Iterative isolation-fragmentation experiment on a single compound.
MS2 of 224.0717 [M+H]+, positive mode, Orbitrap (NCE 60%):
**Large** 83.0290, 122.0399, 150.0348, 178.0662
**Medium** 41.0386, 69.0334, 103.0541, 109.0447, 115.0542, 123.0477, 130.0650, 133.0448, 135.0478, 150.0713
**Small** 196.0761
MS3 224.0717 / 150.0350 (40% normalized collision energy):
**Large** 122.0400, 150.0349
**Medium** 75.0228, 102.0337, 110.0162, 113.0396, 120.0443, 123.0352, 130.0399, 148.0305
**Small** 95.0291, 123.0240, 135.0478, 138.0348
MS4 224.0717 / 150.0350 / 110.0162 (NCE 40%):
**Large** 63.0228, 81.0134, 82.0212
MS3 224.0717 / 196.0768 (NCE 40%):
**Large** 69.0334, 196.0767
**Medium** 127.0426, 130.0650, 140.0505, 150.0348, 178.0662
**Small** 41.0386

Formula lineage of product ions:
C11H11FNO3+, minus C3H6O2 gives C8H5FNO+, minus C2H2N gives C6H3FO+
C11H11FNO3+, minus CO gives C10H11FNO2+
Formula	C11H10FNO3
Smiles	O=C(O)c1cc(N2CCCC2=O)ccc1F
